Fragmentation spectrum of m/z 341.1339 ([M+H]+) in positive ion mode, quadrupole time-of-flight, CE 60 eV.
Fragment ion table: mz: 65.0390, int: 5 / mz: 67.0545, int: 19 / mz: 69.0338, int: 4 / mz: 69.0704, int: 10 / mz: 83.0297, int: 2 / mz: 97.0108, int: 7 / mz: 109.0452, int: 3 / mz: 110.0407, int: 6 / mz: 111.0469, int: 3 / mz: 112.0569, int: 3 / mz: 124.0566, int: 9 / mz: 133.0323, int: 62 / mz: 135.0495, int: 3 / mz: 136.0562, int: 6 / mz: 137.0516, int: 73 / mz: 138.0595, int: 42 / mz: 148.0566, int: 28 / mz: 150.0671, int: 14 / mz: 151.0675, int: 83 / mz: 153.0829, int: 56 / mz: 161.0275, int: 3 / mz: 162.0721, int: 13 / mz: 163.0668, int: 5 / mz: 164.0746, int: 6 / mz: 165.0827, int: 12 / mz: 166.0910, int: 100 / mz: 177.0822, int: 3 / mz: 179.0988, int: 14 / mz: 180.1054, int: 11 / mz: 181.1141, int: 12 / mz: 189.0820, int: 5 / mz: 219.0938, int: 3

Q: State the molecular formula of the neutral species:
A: C16H21FN2O3S
Q: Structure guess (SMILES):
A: CN1CCCN(C(=O)CC2CCS(=O)(=O)C2)c2cc(F)ccc21
Q: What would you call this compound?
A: 3-[2-(8-fluoro-5-methyl-2,3,4,5-tetrahydro-1H-1,5-benzodiazepin-1-yl)-2-oxoethyl]-1lambda6-thiolane-1,1-dione
